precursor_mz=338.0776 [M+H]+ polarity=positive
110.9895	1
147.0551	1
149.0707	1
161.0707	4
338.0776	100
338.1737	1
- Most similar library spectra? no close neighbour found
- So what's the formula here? C12H14F3N3O3S
- Looking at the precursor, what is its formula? C12H15F3N3O3S+
- What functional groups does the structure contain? sulfonamide, furan, pyrazole, trifluoromethyl
- 2D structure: FC(F)(F)CCS(=O)(=O)NCc1ccc(-c2ccnn2C)o1
- Which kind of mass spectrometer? Orbitrap ID-X
- Which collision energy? NCE 20
